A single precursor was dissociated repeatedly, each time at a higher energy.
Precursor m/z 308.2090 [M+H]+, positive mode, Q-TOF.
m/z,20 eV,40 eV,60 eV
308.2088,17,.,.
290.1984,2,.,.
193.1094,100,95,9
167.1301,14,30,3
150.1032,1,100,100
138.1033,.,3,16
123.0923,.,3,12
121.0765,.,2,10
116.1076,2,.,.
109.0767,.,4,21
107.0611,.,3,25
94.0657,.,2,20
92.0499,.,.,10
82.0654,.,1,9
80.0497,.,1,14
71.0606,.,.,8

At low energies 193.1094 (C9H13N4O+) dominates the spectrum; 150.1032 (C8H12N3+) does so at high energies.
{"fragments": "193.1094 C9H13N4O+; 167.1301 C8H15N4+; 150.1032 C8H12N3+; 138.1033 C7H12N3+; 123.0923 C7H11N2+; 109.0767 C6H9N2+; 107.0611 C6H7N2+; 94.0657 C6H8N+", "formula": "C15H25N5O2", "smiles": "Cc1cc(CNC(=O)NCCC2(O)CCC2)nc(N(C)C)n1", "name": "1-{[2-(dimethylamino)-6-methylpyrimidin-4-yl]methyl}-3-[2-(1-hydroxycyclobutyl)ethyl]urea"}
